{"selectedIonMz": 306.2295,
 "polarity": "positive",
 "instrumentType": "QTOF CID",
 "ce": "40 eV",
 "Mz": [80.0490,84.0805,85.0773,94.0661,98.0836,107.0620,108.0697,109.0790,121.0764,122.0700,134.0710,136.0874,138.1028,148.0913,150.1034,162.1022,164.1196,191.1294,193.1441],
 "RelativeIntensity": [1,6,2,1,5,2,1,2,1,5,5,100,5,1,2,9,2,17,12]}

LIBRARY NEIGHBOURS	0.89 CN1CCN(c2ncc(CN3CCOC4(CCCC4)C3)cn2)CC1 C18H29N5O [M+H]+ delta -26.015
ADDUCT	[M+H]+
NEUTRAL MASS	305.2216
CANDIDATE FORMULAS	C13H28FN5O2 (-1.6 ppm), C16H27N5O (+2.2 ppm), C14H32N3O2P (-3.2 ppm), C16H35NS2 (+3.7 ppm), C15H31NO5 (+6.6 ppm); 7 CHNOPSFCl formulas within 10 ppm
FORMULA	C16H27N5O
PRECURSOR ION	C16H28N5O+
FRAGMENTS	193.1441 C10H17N4+, 191.1294 C10H15N4+, 162.1022 C9H12N3+, 136.0874 C7H10N3+, 84.0805 C5H10N+
RDBE	6
SMILES	CN1CCN(c2ncc(CNC3CCC(O)CC3)cn2)CC1
